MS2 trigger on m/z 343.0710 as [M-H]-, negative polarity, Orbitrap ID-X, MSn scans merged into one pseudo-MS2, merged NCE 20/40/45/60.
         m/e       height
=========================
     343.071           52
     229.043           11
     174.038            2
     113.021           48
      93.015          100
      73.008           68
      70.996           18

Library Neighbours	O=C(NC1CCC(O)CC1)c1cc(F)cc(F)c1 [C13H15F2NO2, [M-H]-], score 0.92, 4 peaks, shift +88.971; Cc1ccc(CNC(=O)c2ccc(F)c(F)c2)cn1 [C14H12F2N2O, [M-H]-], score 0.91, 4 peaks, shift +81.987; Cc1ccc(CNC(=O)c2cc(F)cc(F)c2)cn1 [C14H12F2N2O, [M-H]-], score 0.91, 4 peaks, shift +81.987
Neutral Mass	344.0795
Candidate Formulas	C18H14F2N2OS (-3.5 ppm), C12H13FN4O7 (+4.2 ppm), C10H15F3N4O4S (+4.8 ppm); 56 CHNOPSFCl formulas within 5 ppm
Formula	C18H14F2N2OS
Fragments	229.043 C12H9N2OS-; 113.021 C6H3F2-; 93.015 C6H2F-; 73.008 C6H-
Name	3,5-DIFLUORO-N-{[4-(4-METHYL-1,3-THIAZOL-2-YL)PHENYL]METHYL}BENZAMIDE
Smiles	Cc1csc(-c2ccc(CNC(=O)c3cc(F)cc(F)c3)cc2)n1
